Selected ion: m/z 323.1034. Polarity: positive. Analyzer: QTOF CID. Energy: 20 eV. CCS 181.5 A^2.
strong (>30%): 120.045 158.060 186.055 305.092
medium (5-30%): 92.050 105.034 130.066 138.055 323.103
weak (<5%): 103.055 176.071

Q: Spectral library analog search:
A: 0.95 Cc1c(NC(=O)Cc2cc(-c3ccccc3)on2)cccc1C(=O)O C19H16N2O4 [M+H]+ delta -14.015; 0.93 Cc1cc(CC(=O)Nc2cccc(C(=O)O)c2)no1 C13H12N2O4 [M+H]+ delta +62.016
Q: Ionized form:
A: [M+H]+
Q: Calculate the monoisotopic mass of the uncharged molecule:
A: 322.0954
Q: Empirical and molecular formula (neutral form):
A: C18H14N2O4
Q: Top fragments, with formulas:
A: 305.092 C18H13N2O3+, 186.055 C11H8NO2+, 158.060 C10H8NO+, 130.066 C9H8N+, 120.045 C7H6NO+
Q: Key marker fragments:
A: 105.034 = benzoyl
Q: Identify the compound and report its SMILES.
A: O=C(Cc1cc(-c2ccccc2)on1)Nc1cccc(C(=O)O)c1
